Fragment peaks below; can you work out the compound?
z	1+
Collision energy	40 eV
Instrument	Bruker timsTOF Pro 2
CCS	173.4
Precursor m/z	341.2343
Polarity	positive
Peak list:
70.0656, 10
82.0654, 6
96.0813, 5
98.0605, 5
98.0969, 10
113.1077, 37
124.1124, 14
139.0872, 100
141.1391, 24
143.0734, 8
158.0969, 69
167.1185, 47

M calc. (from [M+H]+): 341.2343 - 1.0073 = 340.2270 Da
Candidates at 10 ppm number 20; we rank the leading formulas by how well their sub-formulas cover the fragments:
C20H28N4O +2.1 ppm, 100%
C17H29FN4O2 -1.3 ppm, 79%
C18H33N2O2P -2.8 ppm, 77%
C19H33ClN2O -3.3 ppm, 77%
Formula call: C20H28N4O | +2.1 ppm | RDBE 9
Formulas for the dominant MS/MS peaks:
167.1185 C9H15N2O+, loss of C11H14N2
158.0969 C11H12N+, loss of C9H17N3O
143.0734 C10H9N+, loss of C10H20N3O
141.1391 C8H17N2+, loss of C12H12N2O
139.0872 C7H11N2O+, loss of C13H18N2
124.1124 C8H14N+, loss of C12H15N3O
113.1077 C6H13N2+, loss of C14H16N2O
98.0969 C6H12N+, loss of C14H17N3O
70.0656 C4H8N+, loss of C16H21N3O; pyrrolinium (proline/pyrrolidine immonium)
Substructure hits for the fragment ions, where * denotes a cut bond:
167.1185 *C(=O)N1CCC(N2CCCC2)C1
158.0969 *CCc1c[nH]c2cc(C)ccc12
143.0734 *Cc1c[nH]c2cc(C)ccc12
141.1391 *N1CCC(N2CCCC2)C1
Taken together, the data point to N-[2-(6-methyl-1H-indol-3-yl)ethyl]-[1,3'-bipyrrolidine]-1'-carboxamide (C20H28N4O; Cc1ccc2c(CCNC(=O)N3CCC(N4CCCC4)C3)c[nH]c2c1).
